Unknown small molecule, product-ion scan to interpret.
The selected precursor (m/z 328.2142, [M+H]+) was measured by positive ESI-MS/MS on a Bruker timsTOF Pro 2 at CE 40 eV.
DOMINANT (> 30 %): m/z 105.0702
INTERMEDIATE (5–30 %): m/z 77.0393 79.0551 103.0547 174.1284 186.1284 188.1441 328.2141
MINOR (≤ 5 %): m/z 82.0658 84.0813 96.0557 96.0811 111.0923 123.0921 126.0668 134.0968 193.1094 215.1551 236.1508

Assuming [M+H]+, what neutral mass results? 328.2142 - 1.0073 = 327.2069 Da.
10 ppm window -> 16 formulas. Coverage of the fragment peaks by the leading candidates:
C15H26FN5O2 -0.4 ppm, 81%
C16H30N3O2P -2.0 ppm, 86%
C18H25N5O +3.1 ppm, 89%
C15H29N5OS -7.2 ppm, 81%
Formula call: C18H25N5O | +3.1 ppm | RDBE 9
Sub-formulas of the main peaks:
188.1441 C13H18N+, loss of C5H8N4O
186.1284 C13H16N+, loss of C5H10N4O
174.1284 C12H16N+, loss of C6H10N4O
105.0702 C8H9+, loss of C10H17N5O
79.0551 C6H7+, loss of C12H19N5O
Suggested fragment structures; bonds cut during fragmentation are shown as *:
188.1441 *CC1CCN(CCc2ccccc2)C1
186.1284 *CC1CCN(CCc2ccccc2)C1
174.1284 *C1CCN(CCc2ccccc2)C1
105.0702 *CCc1ccccc1
These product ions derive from CC(C(=O)NCC1CCN(CCc2ccccc2)C1)n1cncn1, molecular formula C18H25N5O.
